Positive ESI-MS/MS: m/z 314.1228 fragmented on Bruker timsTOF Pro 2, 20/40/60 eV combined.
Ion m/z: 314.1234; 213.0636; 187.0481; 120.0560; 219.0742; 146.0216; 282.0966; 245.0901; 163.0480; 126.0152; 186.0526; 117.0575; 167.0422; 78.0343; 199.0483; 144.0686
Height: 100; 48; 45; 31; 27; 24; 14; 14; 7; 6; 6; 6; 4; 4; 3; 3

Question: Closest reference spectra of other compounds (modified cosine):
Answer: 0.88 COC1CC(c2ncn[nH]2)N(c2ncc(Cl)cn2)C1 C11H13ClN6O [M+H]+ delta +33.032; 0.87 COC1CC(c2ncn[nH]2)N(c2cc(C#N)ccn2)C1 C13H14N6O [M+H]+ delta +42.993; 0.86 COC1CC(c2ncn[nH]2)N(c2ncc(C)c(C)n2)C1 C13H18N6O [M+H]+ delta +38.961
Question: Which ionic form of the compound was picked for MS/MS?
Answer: [M+H]+
Question: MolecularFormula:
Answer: C13H14F3N5O
Question: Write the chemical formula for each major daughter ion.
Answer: 219.0742 C9H10F3N2O+, 213.0636 C10H8F3N2+, 187.0481 C8H6F3N2+, 146.0216 C6H3F3N+, 120.0560 C6H6N3+
Question: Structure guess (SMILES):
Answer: COC1CC(c2ncn[nH]2)N(c2ccc(C(F)(F)F)cn2)C1
Question: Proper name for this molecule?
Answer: 2-[(2S,4R)-4-methoxy-2-(1H-1,2,4-triazol-5-yl)pyrrolidin-1-yl]-5-(trifluoromethyl)pyridine
